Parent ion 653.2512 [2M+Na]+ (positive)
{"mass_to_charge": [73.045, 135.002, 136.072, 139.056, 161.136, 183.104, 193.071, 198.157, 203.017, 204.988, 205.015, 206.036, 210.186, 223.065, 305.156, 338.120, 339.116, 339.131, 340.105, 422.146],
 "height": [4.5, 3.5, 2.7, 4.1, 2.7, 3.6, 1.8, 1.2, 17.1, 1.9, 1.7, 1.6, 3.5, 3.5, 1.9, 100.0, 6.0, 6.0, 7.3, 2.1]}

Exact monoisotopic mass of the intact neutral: 315.1304. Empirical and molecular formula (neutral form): C15H22FNO3S. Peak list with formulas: 338.120 C15H22FNNaO3S+; 203.017 C8H8FO3S+. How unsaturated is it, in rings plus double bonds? 5. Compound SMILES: CCOc1cc(S(=O)(=O)N(C)C2CCCCC2)ccc1F. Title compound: N-cyclohexyl-3-ethoxy-4-fluoro-N-methylbenzene-1-sulfonamide. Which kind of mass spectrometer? Bruker timsTOF Pro 2. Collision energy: 60 eV. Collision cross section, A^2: 264.9.
